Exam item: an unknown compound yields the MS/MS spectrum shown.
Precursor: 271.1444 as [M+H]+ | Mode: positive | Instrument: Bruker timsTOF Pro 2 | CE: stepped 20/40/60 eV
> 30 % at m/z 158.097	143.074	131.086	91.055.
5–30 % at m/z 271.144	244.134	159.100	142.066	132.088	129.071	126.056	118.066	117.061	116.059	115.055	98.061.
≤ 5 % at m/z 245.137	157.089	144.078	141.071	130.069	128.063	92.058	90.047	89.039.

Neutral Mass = 270.1368
Precursor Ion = C16H19N2O2+
Fragments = 158.097 C11H12N+, 143.074 C10H9N+, 131.086 C10H11+, 115.055 C9H7+, 91.055 C7H7+
Diagnostic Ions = 91.055 = benzyl/tropylium
Formula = C16H18N2O2
Rdbe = 9
Groups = imide; nitrile; benzene ring
Smiles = CC1CC(=O)N(Cc2ccccc2C(C)(C)C#N)C1=O
Name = 2-methyl-2-{2-[(3-methyl-2,5-dioxopyrrolidin-1-yl)methyl]phenyl}propanenitrile
